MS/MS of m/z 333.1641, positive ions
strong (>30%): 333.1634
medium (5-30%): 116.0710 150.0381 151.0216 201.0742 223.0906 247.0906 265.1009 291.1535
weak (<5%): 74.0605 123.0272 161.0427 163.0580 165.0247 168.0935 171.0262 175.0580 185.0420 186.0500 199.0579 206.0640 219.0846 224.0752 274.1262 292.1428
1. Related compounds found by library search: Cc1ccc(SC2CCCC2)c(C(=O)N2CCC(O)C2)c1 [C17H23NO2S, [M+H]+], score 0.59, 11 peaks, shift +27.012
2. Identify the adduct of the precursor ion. [M+H]+
3. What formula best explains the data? C18H24N2O2S
4. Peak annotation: 291.1535 C16H23N2OS+; 265.1009 C13H17N2O2S+; 247.0906 C13H15N2OS+; 223.0906 C11H15N2OS+; 201.0742 C13H13S+; 151.0216 C8H7OS+; 150.0381 C8H8NS+; 123.0272 C7H7S+
5. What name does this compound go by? N-(1-acetylazetidin-3-yl)-2-(cyclopentylsulfanyl)-5-methylbenzamide
6. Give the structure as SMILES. CC(=O)N1CC(NC(=O)c2cc(C)ccc2SC2CCCC2)C1
7. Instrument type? Bruker timsTOF Pro 2
8. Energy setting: 20/40/60 eV combined
9. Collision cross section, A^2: 177.9
